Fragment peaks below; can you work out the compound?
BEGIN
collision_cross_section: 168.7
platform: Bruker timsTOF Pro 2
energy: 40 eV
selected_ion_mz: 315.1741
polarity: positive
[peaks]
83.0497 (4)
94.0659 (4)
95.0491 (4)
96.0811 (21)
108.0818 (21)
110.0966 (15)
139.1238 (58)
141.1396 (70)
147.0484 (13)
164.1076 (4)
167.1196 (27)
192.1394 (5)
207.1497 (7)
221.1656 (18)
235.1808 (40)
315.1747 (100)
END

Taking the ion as [M+H]+, the neutral mass is 315.1741 - 1.0073 = 314.1668 Da.
Formula: C15H26N2O3S, +1.3 ppm, RDBE 4 (one of 33 candidates at 10 ppm).
Identify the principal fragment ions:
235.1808 C14H23N2O+, loss of CH4O2S
141.1396 C8H17N2+, loss of C7H10O3S
139.1238 C8H15N2+, loss of C7H12O3S
108.0818 C7H10N+, loss of C8H17NO3S
96.0811 C6H10N+, loss of C9H17NO3S
Product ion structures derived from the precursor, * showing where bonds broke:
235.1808 *CC1(CC(=O)N2CC3CN(C)CC3(C)C2)CC1
141.1396 *N1CC2CN(C)CC2(C)C1
139.1238 *N1CC2CN(C)CC2(C)C1
96.0811 *C1CN(C)CC1(*)C
The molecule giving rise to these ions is CS(=O)(=O)CC1(CC(=O)N2CC3CN(C)CC3(C)C2)CC1 (C15H26N2O3S).
